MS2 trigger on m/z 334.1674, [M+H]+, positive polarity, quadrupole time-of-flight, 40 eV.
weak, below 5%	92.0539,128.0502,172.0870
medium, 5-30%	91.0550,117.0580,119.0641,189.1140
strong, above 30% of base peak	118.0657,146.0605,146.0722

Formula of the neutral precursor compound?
C19H19N5O
Give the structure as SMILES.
N#Cc1cccnc1N1CCN(C(=O)C2CC2c2cccnc2)CC1
